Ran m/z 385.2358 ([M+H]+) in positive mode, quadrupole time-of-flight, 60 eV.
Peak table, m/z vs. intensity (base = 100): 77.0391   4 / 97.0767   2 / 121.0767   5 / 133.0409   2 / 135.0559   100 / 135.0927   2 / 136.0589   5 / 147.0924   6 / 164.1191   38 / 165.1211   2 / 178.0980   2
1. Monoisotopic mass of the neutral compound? 384.2274
2. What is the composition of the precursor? C20H29N6O2+
3. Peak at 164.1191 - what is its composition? C9H14N3+
4. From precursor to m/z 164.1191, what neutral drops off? C11H15N3O2
5. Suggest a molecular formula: C20H28N6O2
6. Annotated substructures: amide; tertiary amine; piperidine; morpholine; pyrazole
7. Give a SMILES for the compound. O=C(c1n[nH]c2c1CCC2)N1CCCC(c2[nH]ncc2CN2CCOCC2)C1
